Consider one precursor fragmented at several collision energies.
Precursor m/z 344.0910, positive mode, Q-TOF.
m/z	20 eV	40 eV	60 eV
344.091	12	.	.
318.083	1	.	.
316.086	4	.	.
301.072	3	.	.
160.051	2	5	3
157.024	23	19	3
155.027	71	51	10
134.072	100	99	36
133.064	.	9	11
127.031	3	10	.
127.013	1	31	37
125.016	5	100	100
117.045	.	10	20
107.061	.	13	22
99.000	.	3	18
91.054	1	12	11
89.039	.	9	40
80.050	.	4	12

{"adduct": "[M+H]+", "fragments": "155.027 C8H8ClO+; 133.064 C9H9O+; 127.031 C7H8Cl+; 125.016 C7H6Cl+; 99.000 C5H4Cl+; 91.054 C7H7+; 89.039 C7H5+", "formula": "C16H14ClN5O2", "smiles": "COc1ccc(Cl)cc1CC(=O)Nc1cccc(-n2cnnn2)c1"}
